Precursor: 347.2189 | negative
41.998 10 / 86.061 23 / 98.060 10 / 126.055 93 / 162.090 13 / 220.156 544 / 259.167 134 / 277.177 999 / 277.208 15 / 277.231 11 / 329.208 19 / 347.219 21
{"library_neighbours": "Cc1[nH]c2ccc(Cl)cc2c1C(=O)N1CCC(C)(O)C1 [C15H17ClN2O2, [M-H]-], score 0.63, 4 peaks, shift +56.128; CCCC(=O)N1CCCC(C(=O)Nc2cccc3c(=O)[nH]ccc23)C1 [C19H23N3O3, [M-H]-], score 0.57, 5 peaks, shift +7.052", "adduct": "[M-H]-", "formula": "C17H28N6O2", "precursor_ion": "C17H27N6O2-", "smiles": "CCCC(=O)NCC(=O)Nc1c(C)nc(N2CCN(C)CC2)nc1C", "instrument": "Orbitrap ID-X", "collision_energy": "NCE 45"}
